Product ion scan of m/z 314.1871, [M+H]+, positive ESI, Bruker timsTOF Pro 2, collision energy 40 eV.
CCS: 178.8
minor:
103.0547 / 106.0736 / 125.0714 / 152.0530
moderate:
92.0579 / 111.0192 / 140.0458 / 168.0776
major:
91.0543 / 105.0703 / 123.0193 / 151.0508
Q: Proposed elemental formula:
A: C18H23N3O2
Q: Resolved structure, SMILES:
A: CC(C)CC(NC(=O)c1cnn2c1OCCC2)c1ccccc1
Q: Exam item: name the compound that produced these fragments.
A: N-(3-methyl-1-phenylbutyl)-5H,6H,7H-pyrazolo[3,2-b][1,3]oxazine-3-carboxamide
